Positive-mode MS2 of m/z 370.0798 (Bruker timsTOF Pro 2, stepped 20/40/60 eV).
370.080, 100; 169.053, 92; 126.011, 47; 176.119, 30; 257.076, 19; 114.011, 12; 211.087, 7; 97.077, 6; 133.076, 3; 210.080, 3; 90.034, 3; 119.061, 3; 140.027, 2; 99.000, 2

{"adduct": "[M+H]+", "neutral_mass": "369.0714", "candidate_formulas": "C8H22Cl2N5O5P (-2.8 ppm), C16H17ClFN3O2S (+3.0 ppm), C11H17F2N5O3S2 (-4.2 ppm); 140 CHNOPSFCl formulas within 10 ppm", "formula": "C16H17ClFN3O2S", "name": "1-[(3-chloropyridin-4-yl)methyl]-4-(2-fluorobenzenesulfonyl)piperazine", "smiles": "N1(Cc2ccncc2Cl)CCN(S(=O)(=O)c2ccccc2F)CC1"}
